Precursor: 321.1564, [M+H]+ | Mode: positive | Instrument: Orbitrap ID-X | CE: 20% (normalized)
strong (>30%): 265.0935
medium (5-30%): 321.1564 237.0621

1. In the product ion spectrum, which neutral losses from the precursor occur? C4H8 (butene) to 265.0935
2. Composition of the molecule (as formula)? C15H20N4O4
3. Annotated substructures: carbamate; pyridine
4. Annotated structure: O(CC)c1ccc(-c2noc(CNC(=O)OC(C)(C)C)n2)cn1
